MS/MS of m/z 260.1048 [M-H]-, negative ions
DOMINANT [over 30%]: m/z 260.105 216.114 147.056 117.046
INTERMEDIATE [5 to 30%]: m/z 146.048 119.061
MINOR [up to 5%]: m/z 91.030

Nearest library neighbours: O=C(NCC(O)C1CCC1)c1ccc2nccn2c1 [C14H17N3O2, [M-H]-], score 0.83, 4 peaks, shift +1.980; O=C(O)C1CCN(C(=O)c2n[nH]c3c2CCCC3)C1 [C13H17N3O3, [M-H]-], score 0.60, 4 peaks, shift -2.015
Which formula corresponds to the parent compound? C13H15N3O3
Note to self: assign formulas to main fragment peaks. 216.114 C12H14N3O-, 147.056 C8H7N2O-, 117.046 C7H5N2-
Q: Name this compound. (2S)-2-({imidazo[1,2-a]pyridin-6-yl}formamido)-3-methylbutanoic acid
Which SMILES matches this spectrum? CC(C)C(NC(=O)c1ccc2nccn2c1)C(=O)O
Instrument: Bruker timsTOF Pro 2
Collision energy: 20/40/60 eV combined
Collision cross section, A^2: 163.9
